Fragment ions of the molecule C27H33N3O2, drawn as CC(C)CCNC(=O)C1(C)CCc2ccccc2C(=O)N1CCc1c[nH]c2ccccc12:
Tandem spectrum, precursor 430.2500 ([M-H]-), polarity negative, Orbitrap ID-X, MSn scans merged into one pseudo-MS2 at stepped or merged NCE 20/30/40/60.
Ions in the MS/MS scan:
mass	Rel. Int. (%)
430.2495	8
287.1761	100
183.1136	15
174.0921	8
172.0766	13
144.0453	9
142.0661	9
41.9983	17
